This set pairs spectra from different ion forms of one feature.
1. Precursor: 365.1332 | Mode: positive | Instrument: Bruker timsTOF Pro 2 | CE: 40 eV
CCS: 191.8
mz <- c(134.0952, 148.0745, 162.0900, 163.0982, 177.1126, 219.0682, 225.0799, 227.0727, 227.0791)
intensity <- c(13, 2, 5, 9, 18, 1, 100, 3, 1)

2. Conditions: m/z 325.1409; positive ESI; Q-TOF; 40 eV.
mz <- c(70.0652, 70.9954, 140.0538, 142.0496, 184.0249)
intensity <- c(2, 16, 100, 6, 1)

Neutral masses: 342.1440 from 365.1332 as [M+Na]+; 342.1442 from 325.1409 as [M+H-H2O]+.
Formula	C16H26N2O2S2
Fragments	from the [M+Na]+ precursor, 225.0799 C9H16NNaO2S+; 177.1126 C9H16NNaO+; 162.0900 C8H13NNaO+; 134.0952 C7H13NNa+
Smiles	O=C(CS(=O)Cc1csc(C(C)C)n1)NC1CCC(C)CC1
